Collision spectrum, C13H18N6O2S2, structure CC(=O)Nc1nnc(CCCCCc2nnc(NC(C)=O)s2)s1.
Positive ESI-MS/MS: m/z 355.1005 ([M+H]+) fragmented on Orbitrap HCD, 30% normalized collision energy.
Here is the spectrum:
strong (>30%): 271.079 313.090
medium (5-30%): 77.017 136.087 138.103 195.070 196.078 212.097 237.081 238.088 254.053 296.064 355.100
weak (<5%): 119.027 170.038 254.107
